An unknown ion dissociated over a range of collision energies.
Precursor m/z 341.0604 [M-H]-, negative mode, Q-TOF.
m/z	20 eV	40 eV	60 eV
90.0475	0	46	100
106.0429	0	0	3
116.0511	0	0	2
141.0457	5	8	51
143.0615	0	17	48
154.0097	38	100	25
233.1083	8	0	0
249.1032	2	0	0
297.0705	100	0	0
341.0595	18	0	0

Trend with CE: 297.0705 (C16H13N2O2S-) dominant early, 90.0475 (C7H6-) dominant late.
{"fragments": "297.0705 C16H13N2O2S-; 154.0097 C7H6O2S-; 143.0615 C9H7N2-; 141.0457 C9H5N2-; 90.0475 C7H6-", "formula": "C17H14N2O4S", "smiles": "Cc1cc(S(=O)(=O)N2CCc3ccc(C#N)cc32)ccc1C(=O)O"}
